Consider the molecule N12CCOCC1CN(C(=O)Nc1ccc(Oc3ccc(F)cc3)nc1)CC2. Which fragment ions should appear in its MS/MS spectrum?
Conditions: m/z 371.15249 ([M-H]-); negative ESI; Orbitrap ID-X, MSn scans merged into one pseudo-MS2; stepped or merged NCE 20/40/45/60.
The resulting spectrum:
mz|RA
41.99820|130
50.00347|30
64.01917|58
65.99844|297
91.03014|853
107.00141|151
108.03301|649
111.02497|31
134.01217|260
135.01981|121
159.03607|92
174.03592|31
185.05183|322
203.06237|249
229.04153|919
371.15218|999
